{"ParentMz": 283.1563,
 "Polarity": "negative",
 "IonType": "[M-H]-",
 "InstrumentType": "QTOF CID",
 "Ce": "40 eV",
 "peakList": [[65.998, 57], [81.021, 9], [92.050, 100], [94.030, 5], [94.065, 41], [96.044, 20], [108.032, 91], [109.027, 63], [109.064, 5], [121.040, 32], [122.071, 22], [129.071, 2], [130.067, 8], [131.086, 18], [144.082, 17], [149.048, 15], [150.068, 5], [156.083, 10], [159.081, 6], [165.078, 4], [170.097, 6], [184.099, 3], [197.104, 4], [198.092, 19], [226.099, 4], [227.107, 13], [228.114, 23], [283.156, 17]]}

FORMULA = C16H20N4O
GROUPS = amide; benzene ring
SMILES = Cc1ccc(CN(C(=O)c2n[nH]nc2C)C2CC2)cc1C
